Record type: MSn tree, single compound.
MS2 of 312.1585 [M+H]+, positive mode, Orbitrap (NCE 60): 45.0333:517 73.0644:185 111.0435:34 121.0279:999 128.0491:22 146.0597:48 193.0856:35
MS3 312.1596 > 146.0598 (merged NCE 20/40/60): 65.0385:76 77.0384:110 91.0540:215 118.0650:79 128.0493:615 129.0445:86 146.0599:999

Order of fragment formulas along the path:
C19H22NO3+ -(C10H14O2)-> C9H8NO+
formula	C19H21NO3
smiles	CCOCCOc1ccc(C(=O)N2CCc3ccccc32)cc1
